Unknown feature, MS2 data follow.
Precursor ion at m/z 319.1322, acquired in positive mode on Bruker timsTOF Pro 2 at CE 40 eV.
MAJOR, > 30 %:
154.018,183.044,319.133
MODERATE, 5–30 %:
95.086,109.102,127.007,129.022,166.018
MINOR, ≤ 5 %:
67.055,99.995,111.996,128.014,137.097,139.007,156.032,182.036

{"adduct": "[M+H]+", "formula": "C16H19ClN4O", "name": "2-{bicyclo[2.2.1]heptan-2-yl}-N-({8-chloro-[1,2,4]triazolo[4,3-a]pyridin-3-yl}methyl)acetamide", "smiles": "O=C(CC1CC2CCC1C2)NCc1nnc2c(Cl)cccn12"}
